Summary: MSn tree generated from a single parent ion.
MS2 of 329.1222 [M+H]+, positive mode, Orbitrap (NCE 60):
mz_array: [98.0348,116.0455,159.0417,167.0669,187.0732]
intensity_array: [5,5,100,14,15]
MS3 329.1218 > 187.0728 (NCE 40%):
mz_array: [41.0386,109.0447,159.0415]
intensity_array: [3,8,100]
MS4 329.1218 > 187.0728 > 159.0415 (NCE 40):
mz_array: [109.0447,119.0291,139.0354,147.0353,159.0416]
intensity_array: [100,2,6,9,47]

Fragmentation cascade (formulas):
C14H16F3N4O2+ -(C4H6N4O2)-> C10H10F3+ -(C2H4)-> C8H6F3+
Q: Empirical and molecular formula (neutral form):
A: C14H15F3N4O2
Q: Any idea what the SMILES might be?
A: CC(C)(C(=O)NCc1n[nH]c(=O)[nH]1)c1cccc(C(F)(F)F)c1
